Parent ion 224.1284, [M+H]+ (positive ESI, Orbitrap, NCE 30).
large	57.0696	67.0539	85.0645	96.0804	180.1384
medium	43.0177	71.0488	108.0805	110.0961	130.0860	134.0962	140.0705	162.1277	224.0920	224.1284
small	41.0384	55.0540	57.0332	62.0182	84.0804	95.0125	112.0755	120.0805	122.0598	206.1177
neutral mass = 223.1208
precursor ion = C12H18NO3+
fragments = 180.1384 C11H18NO+; 162.1277 C11H16N+; 108.0805 C7H10N+; 96.0804 C6H10N+; 85.0645 C5H9O+; 67.0539 C5H7+; 57.0696 C4H9+; 43.0177 C2H3O+
diagnostic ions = 57.0696 = butyl cation
formula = C12H17NO3
groups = carboxylic acid
smiles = Cc1cc(C(=O)O)c(C)n1C1CCCOC1
